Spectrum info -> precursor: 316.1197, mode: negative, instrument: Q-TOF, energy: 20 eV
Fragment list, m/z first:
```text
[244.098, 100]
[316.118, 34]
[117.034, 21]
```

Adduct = [M-H]-
Neutral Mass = 317.1263
Formula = C17H19NO5
Precursor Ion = C17H18NO5-
Smiles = O=C(O)CCN(C(=O)c1coc2ccccc12)C1CCOCC1
